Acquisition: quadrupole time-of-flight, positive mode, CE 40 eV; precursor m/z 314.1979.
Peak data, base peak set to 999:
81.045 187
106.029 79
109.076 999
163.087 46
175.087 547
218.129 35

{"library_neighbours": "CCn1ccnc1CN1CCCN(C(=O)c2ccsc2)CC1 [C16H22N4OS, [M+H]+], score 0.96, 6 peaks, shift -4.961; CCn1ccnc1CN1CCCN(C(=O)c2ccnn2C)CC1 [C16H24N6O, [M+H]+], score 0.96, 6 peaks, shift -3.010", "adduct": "[M+H]+", "formula": "C17H23N5O", "fragments": "175.087 C10H11N2O+, 109.076 C6H9N2+, 81.045 C4H5N2+", "groups": "amide, tertiary amine, pyridine, imidazole", "smiles": "CCn1ccnc1CN1CCCN(C(=O)c2ccncc2)CC1", "name": "1-[(1-ethyl-1H-imidazol-2-yl)methyl]-4-(pyridine-4-carbonyl)-1,4-diazepane"}
